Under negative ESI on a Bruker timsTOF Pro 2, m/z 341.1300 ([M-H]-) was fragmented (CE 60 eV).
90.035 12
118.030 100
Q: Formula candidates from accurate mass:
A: C22H18N2O2 (+1.3 ppm), C19H22ClF3 (+3.1 ppm), C15H23FN4S2 (+7.2 ppm); 65 CHNOPSFCl formulas within 10 ppm
Q: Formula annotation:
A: C22H18N2O2
Q: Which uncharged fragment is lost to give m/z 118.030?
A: C15H13NO
Q: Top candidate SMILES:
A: N#Cc1ccccc1OCC(=O)Nc1ccccc1Cc1ccccc1
